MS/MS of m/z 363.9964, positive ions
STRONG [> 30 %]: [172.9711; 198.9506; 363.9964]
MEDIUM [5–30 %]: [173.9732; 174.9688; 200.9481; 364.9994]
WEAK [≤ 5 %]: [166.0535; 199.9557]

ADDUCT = [M+H]+
NEUTRAL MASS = 362.9888
FORMULA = C11H14BrN3O4S
FRAGMENTS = 198.9506 C6H4BrN2O+, 172.9711 C5H6BrN2+, 166.0535 C5H12NO3S+
SMILES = c1nccc(NC(=O)NC2CS(=O)(=O)CC2OC)c1Br
INSTRUMENT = Bruker timsTOF Pro 2
COLLISION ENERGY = 20 eV
CCS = 176.8
